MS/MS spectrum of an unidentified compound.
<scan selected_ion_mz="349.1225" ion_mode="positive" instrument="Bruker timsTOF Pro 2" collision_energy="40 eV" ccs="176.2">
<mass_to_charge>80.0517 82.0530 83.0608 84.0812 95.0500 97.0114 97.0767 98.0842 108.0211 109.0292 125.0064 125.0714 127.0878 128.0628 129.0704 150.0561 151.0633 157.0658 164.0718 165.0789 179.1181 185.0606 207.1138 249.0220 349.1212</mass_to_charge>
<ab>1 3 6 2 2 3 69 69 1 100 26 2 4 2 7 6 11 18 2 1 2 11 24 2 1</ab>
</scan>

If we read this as [M+H]+, the neutral should be 349.1225 - 1.0073 = 348.1152 Da.
Entry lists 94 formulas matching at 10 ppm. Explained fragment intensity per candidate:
C10H20N8O2S2 +0.5 ppm, 100%
C14H21FN2O5S -0.9 ppm, 99%
C12H15F3N6O3 -1.6 ppm, 99%
C15H14F2N6O2 +1.7 ppm, 100%
C17H20N2O4S +2.4 ppm, 100%
Tie-break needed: C17H20N2O4S = C10H20N8O2S2 on fragment coverage. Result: C17H20N2O4S (+2.4 ppm, RDBE 9).
Product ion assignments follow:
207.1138 C11H15N2O2+, loss of C6H6O2S
151.0633 C8H9NO2+, loss of C9H12NO2S
125.0064 C6H5OS+, loss of C11H16N2O3
109.0292 C6H5O2+, loss of C11H16N2O2S
98.0842 C5H10N2+, loss of C12H11O4S
97.0767 C5H9N2+, loss of C12H12O4S
83.0608 C4H7N2+, loss of C13H14O4S
Q: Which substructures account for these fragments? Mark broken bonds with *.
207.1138 *Cc1ccoc1C(=O)N1CCNC(C)C1
109.0292 *Cc1ccoc1C(*)=O
98.0842 *N1CCNC(C)C1
97.0767 *N1CCNC(C)C1
Formula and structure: C17H20N2O4S; CC1CN(C(=O)c2occc2CS(=O)(=O)c2ccccc2)CCN1
